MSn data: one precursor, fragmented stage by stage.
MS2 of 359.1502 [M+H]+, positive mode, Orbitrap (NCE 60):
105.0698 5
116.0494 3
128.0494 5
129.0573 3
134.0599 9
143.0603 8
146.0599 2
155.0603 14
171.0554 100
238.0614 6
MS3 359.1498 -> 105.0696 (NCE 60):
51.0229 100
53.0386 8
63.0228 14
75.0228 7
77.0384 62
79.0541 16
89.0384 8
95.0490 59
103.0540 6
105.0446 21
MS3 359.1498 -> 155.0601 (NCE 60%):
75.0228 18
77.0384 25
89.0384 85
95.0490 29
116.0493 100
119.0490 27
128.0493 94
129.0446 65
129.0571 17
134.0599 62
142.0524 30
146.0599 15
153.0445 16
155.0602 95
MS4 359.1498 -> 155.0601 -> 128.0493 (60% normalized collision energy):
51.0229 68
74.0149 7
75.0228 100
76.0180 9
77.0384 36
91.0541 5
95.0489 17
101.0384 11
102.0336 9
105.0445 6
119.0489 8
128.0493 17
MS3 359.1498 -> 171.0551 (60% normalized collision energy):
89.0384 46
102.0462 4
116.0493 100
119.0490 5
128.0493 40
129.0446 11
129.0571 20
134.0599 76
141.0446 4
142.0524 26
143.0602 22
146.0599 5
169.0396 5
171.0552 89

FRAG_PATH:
C21H19N4O2+ -(C13H10N4O2)-> C8H9+
What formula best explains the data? C21H18N4O2
Deduced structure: O=C(Cc1nnc(-c2ccc3ncccc3c2)o1)NCCc1ccccc1
